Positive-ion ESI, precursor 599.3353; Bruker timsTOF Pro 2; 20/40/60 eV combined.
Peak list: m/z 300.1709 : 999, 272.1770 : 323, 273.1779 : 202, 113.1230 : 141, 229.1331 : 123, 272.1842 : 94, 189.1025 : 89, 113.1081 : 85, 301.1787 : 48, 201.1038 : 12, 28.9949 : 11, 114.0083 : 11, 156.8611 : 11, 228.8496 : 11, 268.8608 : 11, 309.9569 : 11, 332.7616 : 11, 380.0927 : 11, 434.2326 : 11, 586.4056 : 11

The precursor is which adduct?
[2M+H]+
Formula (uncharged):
C17H21N3O2
Annotate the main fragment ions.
300.1709 C17H22N3O2+, 272.1770 C16H22N3O+, 229.1331 C14H17N2O+, 189.1025 C11H13N2O+, 113.1081 C6H13N2+
How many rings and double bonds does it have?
9
Propose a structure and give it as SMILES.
CCC1C(=O)NCCN1Cc1cc(-c2ccc(C)cc2)no1
